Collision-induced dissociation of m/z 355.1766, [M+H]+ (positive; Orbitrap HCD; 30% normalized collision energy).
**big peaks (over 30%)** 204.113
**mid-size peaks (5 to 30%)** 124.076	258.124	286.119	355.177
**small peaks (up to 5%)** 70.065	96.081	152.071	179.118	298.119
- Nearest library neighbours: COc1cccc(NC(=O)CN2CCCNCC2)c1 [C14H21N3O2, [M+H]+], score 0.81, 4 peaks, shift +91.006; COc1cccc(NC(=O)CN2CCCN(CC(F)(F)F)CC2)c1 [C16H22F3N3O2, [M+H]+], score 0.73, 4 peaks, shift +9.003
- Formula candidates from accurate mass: C19H22N4O3 (+0.4 ppm), C11H24ClFN8O2 (-0.4 ppm), C16H31FO3S2 (-1.5 ppm), C13H28Cl2N6O (-2.4 ppm), C15H26F3N2O2P (+2.6 ppm); 27 CHNOPSFCl formulas within 5 ppm
- Formula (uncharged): C19H22N4O3
- PRECURSOR_FORMULA: C19H23N4O3+
- Assign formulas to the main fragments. 286.119 C15H16N3O3+, 258.124 C14H16N3O2+, 204.113 C11H14N3O+, 124.076 C7H10NO+, 70.065 C4H8N+
- Structure, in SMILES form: CC1CCCc2cc(-c3noc(C4CC(=O)N(C5CC5)C4)n3)c(=O)[nH]c21
